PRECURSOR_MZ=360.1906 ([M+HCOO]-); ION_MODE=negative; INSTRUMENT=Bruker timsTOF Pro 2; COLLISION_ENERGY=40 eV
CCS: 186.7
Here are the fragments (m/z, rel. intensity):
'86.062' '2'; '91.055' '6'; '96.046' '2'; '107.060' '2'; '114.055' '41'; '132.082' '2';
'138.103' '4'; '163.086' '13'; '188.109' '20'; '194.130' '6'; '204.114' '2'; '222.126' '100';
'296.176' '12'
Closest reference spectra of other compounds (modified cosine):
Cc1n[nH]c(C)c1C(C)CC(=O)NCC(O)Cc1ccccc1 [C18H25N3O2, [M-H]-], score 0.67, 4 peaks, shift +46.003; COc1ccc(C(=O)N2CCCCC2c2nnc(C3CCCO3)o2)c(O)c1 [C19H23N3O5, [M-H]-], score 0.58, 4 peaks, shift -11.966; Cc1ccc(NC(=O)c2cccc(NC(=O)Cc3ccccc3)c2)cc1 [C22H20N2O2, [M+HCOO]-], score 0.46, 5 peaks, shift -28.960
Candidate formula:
C18H25N3O2
Write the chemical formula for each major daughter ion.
296.176 C18H22N3O-; 222.126 C11H16N3O2-; 194.130 C10H16N3O-; 188.109 C12H14NO-; 163.086 C9H11N2O-; 138.103 C7H12N3-; 114.055 C5H8NO2-; 91.055 C7H7-
What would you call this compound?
3-(3,5-dimethyl-1H-pyrazol-4-yl)-N-(2-hydroxy-3-phenylpropyl)-2-methylpropanamide
Identify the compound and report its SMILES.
Cc1n[nH]c(C)c1CC(C)C(=O)NCC(O)Cc1ccccc1
